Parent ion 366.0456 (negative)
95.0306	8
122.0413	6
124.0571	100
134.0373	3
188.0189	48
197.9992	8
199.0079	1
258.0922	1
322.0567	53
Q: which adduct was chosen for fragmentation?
[M-H]-
Possible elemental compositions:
C16H14FNO6S (+0.8 ppm), C17H7F2N5O3 (+3.2 ppm), C16H15ClFN3O2S (-7.8 ppm), C15H7ClFN9 (+8.7 ppm); 142 CHNOPSFCl formulas within 10 ppm
Elemental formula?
C16H14FNO6S
Major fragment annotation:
322.0567 C15H13FNO4S-; 197.9992 C8H6O4S-; 188.0189 C7H7FNO2S-; 124.0571 C7H7FN-; 122.0413 C7H5FN-; 95.0306 C6H4F-
Top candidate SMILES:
CN(c1ccc(F)cc1)S(=O)(=O)c1cc2c(c(C(=O)O)c1)OCCO2
Which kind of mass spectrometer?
Bruker timsTOF Pro 2
Collision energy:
stepped 20/40/60 eV
Collision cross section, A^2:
181.7
